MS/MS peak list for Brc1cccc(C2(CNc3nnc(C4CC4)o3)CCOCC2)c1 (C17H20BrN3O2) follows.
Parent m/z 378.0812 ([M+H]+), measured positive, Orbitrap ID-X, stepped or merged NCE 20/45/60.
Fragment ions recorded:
# m/z, RelativeIntensity, label
378.0809, 1.00, C17H21BrN3O2+
168.9645, 0.91, C7H6Br+
126.0658, 0.88, C5H8N3O+
109.0393, 0.66, C5H5N2O+
156.0930, 0.34, C12H12+
53.0384, 0.31, C4H5+
141.0696, 0.27, C11H9+
129.0695, 0.25, C10H9+
130.0773, 0.18, C10H10+
144.0931, 0.12, C11H12+
143.0852, 0.08, C11H11+
